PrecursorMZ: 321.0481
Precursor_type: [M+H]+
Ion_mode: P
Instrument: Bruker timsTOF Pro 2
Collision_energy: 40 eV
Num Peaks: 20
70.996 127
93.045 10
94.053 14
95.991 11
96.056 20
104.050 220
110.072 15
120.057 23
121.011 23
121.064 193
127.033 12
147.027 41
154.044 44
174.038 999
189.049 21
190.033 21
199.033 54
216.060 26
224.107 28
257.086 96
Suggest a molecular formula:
C13H12N4O2S2
SMILES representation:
Cn1cnnc1S(=O)(=O)Cc1csc(-c2ccccc2)n1
Common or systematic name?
4-methyl-3-[(2-phenyl-1,3-thiazol-4-yl)methanesulfonyl]-4H-1,2,4-triazole
